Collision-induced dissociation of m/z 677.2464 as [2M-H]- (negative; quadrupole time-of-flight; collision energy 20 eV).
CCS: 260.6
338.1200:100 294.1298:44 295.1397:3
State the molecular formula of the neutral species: C20H18FNO3
What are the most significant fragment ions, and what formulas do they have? 338.1200 C20H17FNO3-, 294.1298 C19H17FNO-
Structure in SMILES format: Cc1cc(C(NC(=O)C2C3Cc4ccccc4C32)C(=O)O)ccc1F
